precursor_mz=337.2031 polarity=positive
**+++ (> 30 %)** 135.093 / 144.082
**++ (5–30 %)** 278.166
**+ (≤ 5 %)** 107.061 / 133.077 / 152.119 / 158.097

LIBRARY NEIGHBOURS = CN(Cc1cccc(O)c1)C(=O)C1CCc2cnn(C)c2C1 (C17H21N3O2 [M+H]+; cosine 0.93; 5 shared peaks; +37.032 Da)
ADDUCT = [M+H]+
NEUTRAL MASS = 336.1950
CANDIDATE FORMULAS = C20H24N4O (+2.4 ppm), C19H29ClN2O (-3.0 ppm), C18H34Cl2O (-8.5 ppm); 25 CHNOPSFCl formulas within 10 ppm
FORMULA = C20H24N4O
FRAGMENTS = 144.082 C10H10N+; 135.093 C8H11N2+; 107.061 C6H7N2+
SMILES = Cn1cc(CCC(=O)NCc2[nH]nc3c2CCCC3)c2ccccc21
INSTRUMENT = Bruker timsTOF Pro 2
COLLISION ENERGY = 40 eV
CCS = 173.5
